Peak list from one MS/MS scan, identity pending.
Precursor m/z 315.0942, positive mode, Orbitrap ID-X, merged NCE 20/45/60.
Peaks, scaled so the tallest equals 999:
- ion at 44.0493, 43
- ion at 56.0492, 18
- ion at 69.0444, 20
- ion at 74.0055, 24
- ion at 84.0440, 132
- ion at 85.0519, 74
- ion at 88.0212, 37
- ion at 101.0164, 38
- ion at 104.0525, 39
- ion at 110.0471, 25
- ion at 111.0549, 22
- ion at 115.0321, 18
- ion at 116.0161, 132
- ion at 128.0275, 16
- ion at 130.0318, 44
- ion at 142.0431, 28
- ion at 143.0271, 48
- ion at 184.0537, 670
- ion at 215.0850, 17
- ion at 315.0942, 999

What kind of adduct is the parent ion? [M+H]+
Neutral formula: C12H18N4O2S2
Q: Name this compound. 4-(3-methyl-1,2,4-thiadiazol-5-yl)-2-(thiomorpholine-4-carbonyl)morpholine
Top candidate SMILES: Cc1nsc(N2CCOC(C(=O)N3CCSCC3)C2)n1
